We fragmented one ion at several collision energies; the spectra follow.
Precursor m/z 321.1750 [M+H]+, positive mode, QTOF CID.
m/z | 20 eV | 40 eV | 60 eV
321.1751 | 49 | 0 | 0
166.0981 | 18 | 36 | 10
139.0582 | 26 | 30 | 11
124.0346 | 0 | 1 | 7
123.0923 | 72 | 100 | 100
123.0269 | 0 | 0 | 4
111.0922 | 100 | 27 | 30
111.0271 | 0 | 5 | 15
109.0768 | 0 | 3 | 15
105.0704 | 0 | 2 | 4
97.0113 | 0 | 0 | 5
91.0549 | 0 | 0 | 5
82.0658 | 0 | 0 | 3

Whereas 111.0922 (C6H11N2+) is the most intense fragment under gentle conditions, 123.0923 (C7H11N2+) prevails under harsh ones.
Which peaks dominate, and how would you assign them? 166.0981 C8H12N3O+; 139.0582 C8H11S+; 123.0923 C7H11N2+; 111.0922 C6H11N2+; 111.0271 C6H7S+; 109.0768 C6H9N2+
Suggest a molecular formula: C16H24N4OS
Annotated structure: Cc1cc(C(C)NC(=O)NCc2c(C)nn(C)c2C)c(C)s1
